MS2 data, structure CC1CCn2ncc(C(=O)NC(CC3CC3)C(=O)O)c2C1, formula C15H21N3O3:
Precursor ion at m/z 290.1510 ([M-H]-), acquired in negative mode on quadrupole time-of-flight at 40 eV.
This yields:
- over 30%: 133.0768; 135.0925
- 5 to 30%: 81.0456
- up to 5%: 93.0459; 107.0630; 218.1301
CCS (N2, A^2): 176.4
